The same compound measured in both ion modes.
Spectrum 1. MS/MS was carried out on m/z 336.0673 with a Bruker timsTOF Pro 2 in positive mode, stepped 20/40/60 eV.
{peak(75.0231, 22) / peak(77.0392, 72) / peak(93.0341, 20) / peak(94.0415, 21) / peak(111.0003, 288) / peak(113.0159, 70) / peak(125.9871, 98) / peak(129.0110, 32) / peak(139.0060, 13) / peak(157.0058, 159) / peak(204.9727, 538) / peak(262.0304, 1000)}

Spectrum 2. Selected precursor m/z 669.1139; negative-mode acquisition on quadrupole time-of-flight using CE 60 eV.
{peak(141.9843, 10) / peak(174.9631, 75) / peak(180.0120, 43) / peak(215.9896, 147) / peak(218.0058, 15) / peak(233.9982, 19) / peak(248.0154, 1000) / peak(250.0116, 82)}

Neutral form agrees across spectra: 335.0600 from 336.0673 as [M+H]+, 335.0606 from 669.1139 as [2M-H]-.
formula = C13H18ClNO5S
fragments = from the [2M-H]- precursor, 248.0154 C9H11ClNO3S-, 215.9896 C8H7ClNO2S-, 180.0120 C8H6NO2S-, 174.9631 C6H4ClO2S-
name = 3-(N-ethyl-4-chloro-2-methoxybenzenesulfonamido)-2-methylpropanoic acid
smiles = S(=O)(=O)(c1ccc(Cl)cc1OC)N(CC)CC(C)C(=O)O
